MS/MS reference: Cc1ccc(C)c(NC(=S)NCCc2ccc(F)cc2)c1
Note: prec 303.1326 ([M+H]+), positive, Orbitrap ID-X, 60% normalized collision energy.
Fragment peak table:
m/z 79.054  49 C6H7+; 98.096  27; 103.054  912 C8H7+; 105.070  299 C8H9+; 107.073  470 C7H9N+; 122.096  499 C8H12N+; 123.060  999 C8H8F+; 130.065  130; 131.073  72; 133.076  24; 137.042  56; 164.053  131 C9H10NS+
